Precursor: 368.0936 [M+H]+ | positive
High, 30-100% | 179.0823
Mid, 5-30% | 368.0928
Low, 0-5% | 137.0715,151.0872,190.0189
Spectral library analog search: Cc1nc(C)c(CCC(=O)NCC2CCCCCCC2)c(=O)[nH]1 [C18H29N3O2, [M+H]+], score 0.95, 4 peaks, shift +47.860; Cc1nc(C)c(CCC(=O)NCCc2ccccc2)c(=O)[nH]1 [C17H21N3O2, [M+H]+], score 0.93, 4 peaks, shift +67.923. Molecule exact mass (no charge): 367.0854. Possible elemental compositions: C17H19Cl2N3O2 (+2.4 ppm), C14H15FN5O4P (+4.8 ppm), C12H25Cl2FNO4P (-5.2 ppm), C12H19Cl2F4N3O (+6.0 ppm), C12H15F2N3O8 (+9.8 ppm); 130 CHNOPSFCl formulas within 10 ppm. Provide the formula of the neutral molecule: C17H19Cl2N3O2. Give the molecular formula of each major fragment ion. 179.0823 C9H11N2O2+. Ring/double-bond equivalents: 9. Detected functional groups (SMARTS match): amide, benzene ring, pyrimidine, aryl chloride. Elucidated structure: Cc1nc(C)c(CCC(=O)NCCc2ccc(Cl)cc2Cl)c(=O)[nH]1. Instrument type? Bruker timsTOF Pro 2. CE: 20 eV. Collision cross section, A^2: 173.2.
